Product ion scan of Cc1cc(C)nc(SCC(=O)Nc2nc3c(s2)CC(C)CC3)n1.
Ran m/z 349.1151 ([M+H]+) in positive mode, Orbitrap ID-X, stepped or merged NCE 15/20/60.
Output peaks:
moz 94.065, i 13;
moz 95.073, i 2;
moz 153.048, i 71;
moz 169.079, i 15;
moz 181.043, i 100;
moz 349.115, i 4
